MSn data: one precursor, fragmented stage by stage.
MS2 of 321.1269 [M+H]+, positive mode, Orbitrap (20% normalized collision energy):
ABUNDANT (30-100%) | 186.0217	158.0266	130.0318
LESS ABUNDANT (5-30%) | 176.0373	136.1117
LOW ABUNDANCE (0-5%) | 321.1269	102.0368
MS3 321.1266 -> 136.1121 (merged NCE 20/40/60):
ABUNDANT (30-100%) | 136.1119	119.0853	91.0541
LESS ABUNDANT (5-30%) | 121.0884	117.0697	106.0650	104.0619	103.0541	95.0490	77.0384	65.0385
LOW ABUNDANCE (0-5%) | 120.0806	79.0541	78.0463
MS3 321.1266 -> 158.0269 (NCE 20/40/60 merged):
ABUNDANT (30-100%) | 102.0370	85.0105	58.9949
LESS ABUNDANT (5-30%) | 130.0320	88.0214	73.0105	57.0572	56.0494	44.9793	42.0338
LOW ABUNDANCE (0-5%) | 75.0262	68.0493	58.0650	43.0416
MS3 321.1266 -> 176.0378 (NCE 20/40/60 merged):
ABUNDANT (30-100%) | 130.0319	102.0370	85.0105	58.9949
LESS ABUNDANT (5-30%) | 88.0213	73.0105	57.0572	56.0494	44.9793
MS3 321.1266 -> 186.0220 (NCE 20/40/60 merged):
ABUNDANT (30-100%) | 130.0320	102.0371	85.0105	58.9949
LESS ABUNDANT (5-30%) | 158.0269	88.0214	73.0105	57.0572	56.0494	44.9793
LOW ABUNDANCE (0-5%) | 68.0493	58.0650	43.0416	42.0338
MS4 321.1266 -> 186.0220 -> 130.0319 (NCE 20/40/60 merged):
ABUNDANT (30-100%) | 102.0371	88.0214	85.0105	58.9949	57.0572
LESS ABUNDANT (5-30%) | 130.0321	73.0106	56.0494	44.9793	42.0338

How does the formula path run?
C16H21N2O3S+ -(C7H7NO3S)-> C9H14N+
C16H21N2O3S+ -(C10H13NO)-> C6H8NO2S+
C16H21N2O3S+ -(C9H13N)-> C7H8NO3S+ -(C2O2)-> C5H8NOS+
- Empirical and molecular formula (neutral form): C16H20N2O3S
- Write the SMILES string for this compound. Cc1cc(C)c(NC(=O)CN2C(=O)CSC(C)C2=O)c(C)c1
